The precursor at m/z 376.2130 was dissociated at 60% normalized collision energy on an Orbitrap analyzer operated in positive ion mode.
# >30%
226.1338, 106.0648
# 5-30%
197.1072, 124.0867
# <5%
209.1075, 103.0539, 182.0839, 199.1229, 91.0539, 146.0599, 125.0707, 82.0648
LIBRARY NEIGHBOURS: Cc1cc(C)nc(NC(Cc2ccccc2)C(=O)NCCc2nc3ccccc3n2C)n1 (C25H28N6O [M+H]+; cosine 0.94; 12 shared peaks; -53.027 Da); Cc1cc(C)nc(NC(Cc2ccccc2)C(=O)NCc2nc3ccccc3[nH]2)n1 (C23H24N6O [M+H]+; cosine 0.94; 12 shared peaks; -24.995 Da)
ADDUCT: [M+H]+
CANDIDATE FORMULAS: C22H25N5O (-0.5 ppm), C13H31ClFN5O4 (+2.3 ppm), C15H31F2NO7 (-3.0 ppm), C10H28F2N9O2P (-3.8 ppm); 22 CHNOPSFCl formulas within 5 ppm
FORMULA: C22H25N5O
DIAGNOSTIC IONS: 91.0539 = benzyl/tropylium
CLASS: Organic acids and derivatives > Carboxylic acids and derivatives > Amino acids, peptides, and analogues
GROUPS: amide, benzene ring, pyridine, pyrimidine
SMILES: Cc1cc(C)nc(NC(Cc2ccccc2)C(=O)NCCc2ccncc2)n1
